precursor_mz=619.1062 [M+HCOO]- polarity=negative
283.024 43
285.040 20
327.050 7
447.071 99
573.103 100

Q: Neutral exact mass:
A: 574.1111
Q: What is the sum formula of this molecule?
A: C30H22O12
Q: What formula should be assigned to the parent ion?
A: C31H23O14-
Q: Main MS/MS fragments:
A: 573.103 C30H21O12-; 447.071 C24H15O9-; 283.024 C15H7O6-
Q: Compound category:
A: 2-arylbenzofuran flavonoids
Q: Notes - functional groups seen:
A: lactone, phenol, alcohol, benzene ring
Q: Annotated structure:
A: O=C1Oc2cc(O)c3c(c2C12c1c(O)cc(O)cc1OC2c1ccc(O)c(O)c1)OC(c1ccc(O)c(O)c1)C(O)C3
Q: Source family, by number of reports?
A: Pinaceae
Q: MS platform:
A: Orbitrap ID-X
Q: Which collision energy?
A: 20% (normalized)
